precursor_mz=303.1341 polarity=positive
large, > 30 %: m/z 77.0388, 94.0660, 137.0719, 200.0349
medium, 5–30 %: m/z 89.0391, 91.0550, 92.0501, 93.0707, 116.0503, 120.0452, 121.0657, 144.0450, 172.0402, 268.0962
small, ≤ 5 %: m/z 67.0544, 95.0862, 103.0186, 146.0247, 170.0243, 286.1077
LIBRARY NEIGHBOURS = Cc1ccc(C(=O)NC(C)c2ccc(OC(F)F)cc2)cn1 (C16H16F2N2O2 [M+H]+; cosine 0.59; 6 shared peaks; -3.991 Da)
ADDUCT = [M+H]+
NEUTRAL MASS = 302.1267
FORMULA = C16H18N2O4
GROUPS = carboxylic acid, amide, benzene ring
SMILES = NC(=O)c1cccc(NC(=O)C2(C(=O)O)CC3(CCC3)C2)c1
NAME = 2-[(3-carbamoylphenyl)carbamoyl]spiro[3.3]heptane-2-carboxylic acid
INSTRUMENT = Bruker timsTOF Pro 2
COLLISION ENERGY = 20/40/60 eV combined
CCS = 177.0
